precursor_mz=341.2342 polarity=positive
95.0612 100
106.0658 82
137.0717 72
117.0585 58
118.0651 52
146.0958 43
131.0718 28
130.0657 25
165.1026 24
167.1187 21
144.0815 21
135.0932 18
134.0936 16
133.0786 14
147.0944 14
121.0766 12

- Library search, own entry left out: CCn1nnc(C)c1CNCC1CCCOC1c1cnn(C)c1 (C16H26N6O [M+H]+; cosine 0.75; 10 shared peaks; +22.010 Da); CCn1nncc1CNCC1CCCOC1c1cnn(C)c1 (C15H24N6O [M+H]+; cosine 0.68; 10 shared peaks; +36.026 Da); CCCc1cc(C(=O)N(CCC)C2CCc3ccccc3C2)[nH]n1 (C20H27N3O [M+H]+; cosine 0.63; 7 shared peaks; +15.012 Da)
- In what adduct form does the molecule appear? [M+H]+
- Monoisotopic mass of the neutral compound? 340.2263
- Formula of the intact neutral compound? C20H28N4O
- Top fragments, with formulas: 146.0958 C10H12N+; 137.0717 C7H9N2O+; 131.0718 C9H9N+; 130.0657 C9H8N+; 118.0651 C8H8N+; 117.0585 C8H7N+; 106.0658 C7H8N+; 95.0612 C5H7N2+
- In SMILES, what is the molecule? Cn1nccc1C1OCCCC1CNCC1(c2ccccn2)CCC1
- What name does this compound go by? {[(2R,3S)-2-(1-methyl-1H-pyrazol-5-yl)oxan-3-yl]methyl}({[1-(pyridin-2-yl)cyclobutyl]methyl})amine
- Instrument: Bruker timsTOF Pro 2
- CE: 60 eV
- Collision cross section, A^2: 179.8
